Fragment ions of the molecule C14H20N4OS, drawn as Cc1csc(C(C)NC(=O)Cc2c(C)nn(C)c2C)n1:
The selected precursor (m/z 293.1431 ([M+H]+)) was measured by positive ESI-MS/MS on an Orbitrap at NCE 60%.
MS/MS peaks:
strong (>30%): 123.0916 [C7H11N2+] 126.0371 [C6H8NS+] 149.0708 [C8H9N2O+]
medium (5-30%): 44.9793 56.0493 [C3H6N+] 73.0105
weak (<5%): 82.0648 151.0862 [C8H11N2O+]
